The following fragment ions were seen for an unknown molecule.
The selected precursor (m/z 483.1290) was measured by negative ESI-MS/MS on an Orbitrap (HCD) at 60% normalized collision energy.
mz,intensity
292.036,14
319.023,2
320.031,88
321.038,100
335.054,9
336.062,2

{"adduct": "[M-H]-", "neutral_mass": "484.1369", "precursor_ion": "C25H23O10-", "fragments": "335.054 C19H11O6-; 321.038 C18H9O6-; 292.036 C17H8O5-", "formula": "C25H24O10", "rdbe": "14", "class": "Organooxygen compounds / Carbohydrates and carbohydrate conjugates", "groups": "phenol, alcohol, methoxy, benzene ring, furan", "smiles": "COc1c(-c2ccc(O)cc2)cc(OC)c2c1oc1cc(O)c(OC3OC(CO)C(O)C3O)cc12"}
